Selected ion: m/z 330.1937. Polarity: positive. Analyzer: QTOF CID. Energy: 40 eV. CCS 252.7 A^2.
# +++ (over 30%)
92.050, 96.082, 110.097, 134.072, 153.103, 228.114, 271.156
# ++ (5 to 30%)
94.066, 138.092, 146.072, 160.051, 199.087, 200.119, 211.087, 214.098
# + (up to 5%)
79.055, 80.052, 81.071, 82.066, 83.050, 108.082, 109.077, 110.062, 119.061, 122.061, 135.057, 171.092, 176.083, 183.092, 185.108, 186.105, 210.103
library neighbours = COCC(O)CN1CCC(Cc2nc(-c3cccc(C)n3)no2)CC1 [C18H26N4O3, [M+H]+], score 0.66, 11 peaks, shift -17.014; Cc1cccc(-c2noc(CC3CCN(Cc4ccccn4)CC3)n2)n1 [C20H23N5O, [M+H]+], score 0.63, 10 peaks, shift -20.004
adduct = [M+H]+
formula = C17H23N5O2
smiles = C(C(=O)NC)N1CCC(Cc2nc(-c3cccc(C)n3)no2)CC1
